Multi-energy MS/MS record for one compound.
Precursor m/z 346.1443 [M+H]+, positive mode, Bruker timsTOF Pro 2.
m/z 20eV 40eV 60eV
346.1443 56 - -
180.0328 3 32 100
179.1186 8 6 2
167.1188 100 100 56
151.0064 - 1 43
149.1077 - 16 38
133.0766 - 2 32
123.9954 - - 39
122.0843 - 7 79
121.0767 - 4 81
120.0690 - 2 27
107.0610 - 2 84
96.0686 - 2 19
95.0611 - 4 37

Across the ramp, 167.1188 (C9H15N2O+) is the base peak at the low end and 180.0328 (C8H7ClN3+) at the high end.
Question: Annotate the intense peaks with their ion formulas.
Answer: 180.0328 C8H7ClN3+; 167.1188 C9H15N2O+; 151.0064 C7H4ClN2+; 149.1077 C9H13N2+; 133.0766 C8H9N2+; 123.9954 C6H3ClN+; 122.0843 C7H10N2+; 121.0767 C7H9N2+
Question: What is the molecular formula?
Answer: C17H20ClN5O
Question: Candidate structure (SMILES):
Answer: Cc1nc(NCC2CCCOC2c2nccn2C)c(Cl)cc1C#N
